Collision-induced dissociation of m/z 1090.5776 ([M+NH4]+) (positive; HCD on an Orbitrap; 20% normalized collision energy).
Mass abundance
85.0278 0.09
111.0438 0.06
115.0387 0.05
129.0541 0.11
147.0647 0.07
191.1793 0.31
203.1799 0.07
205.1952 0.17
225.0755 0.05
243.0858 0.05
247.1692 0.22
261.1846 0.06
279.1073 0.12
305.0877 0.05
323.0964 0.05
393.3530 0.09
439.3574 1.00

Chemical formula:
C53H84O22
Annotate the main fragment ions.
279.1073 C11H19O8+, 147.0647 C6H11O4+, 129.0541 C6H9O3+, 111.0438 C6H7O2+, 85.0278 C4H5O2+
RDB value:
12
Deduced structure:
CC1OC(OC2C(O)COC(OC3C(OC4CCC5(C)C(CCC6(C)C5CC=C5C7CC(C)(C)CCC7(C(=O)OC7OC(CO)C(O)C(O)C7O)CCC56C)C4(C)C)OC(C(=O)O)C(O)C3O)C2O)C(O)C(O)C1O
